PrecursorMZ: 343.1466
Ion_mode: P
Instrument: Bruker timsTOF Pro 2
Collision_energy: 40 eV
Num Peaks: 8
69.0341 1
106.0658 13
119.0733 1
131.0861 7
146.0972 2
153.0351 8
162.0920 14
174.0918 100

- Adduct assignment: [M+H]+
- what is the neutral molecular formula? C19H19FN2O3
- Which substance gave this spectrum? 2-fluoro-4-methoxy-N-{[4-(2-oxopyrrolidin-1-yl)phenyl]methyl}benzamide
- Structure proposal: COc1ccc(C(=O)NCc2ccc(N3CCCC3=O)cc2)c(F)c1
